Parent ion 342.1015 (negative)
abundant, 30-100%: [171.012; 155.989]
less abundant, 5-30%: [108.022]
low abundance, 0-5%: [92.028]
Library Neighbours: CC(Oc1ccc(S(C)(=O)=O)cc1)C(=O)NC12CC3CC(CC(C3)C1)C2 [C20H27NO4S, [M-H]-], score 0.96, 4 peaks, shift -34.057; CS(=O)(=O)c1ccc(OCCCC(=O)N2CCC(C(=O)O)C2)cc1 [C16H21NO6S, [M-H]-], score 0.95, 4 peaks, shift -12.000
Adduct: [M+HCOO]-
Neutral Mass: 297.1035
Candidate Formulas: C14H19NO4S (-0.6 ppm), C11H17F2NO6 (+3.0 ppm), C7H16F5N5S (-4.6 ppm), C18H11N5 (+6.2 ppm), C9H17ClFN5O3 (+9.8 ppm); 33 CHNOPSFCl formulas within 10 ppm
Formula: C14H19NO4S
Precursor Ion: C15H20NO6S-
Groups: amide, sulfone, benzene ring
Smiles: CS(=O)(=O)c1ccc(OCCNC(=O)C2CCC2)cc1
Instrument: Bruker timsTOF Pro 2
Collision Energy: 40 eV
Ccs: 183.3
